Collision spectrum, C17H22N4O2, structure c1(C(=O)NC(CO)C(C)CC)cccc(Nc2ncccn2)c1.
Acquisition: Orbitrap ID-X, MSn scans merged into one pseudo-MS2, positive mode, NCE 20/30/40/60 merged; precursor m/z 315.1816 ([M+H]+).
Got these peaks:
peak(65.0385, 14) "C5H5+"
peak(75.0228, 3) "C6H3+"
peak(80.0368, 8) "C4H4N2+"
peak(83.0854, 4) "C6H11+"
peak(90.0337, 4) "C6H4N+"
peak(92.0494, 11) "C6H6N+"
peak(97.0396, 12)
peak(100.1119, 9) "C6H14N+"
peak(102.0337, 2) "C7H4N+"
peak(116.0494, 8) "C8H6N+"
peak(120.0443, 3) "C7H6NO+"
peak(130.0399, 9)
peak(142.0525, 4)
peak(143.0603, 20)
peak(144.0556, 3)
peak(169.0635, 6) "C10H7N3+"
peak(170.0713, 100) "C10H8N3+"
peak(198.0661, 66) "C11H8N3O+"
peak(216.0768, 8)
peak(315.1812, 7) "C17H23N4O2+"
